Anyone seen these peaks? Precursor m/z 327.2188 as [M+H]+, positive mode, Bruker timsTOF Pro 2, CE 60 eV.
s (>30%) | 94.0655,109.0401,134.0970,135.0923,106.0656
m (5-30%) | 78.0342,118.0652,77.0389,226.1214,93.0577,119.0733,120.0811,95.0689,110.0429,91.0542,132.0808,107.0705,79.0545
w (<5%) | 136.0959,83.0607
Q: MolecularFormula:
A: C19H26N4O
Q: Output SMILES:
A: N(C(=O)c1cnn(C2CCCC2)c1C)C(C)(C)c1ccc(C)nc1
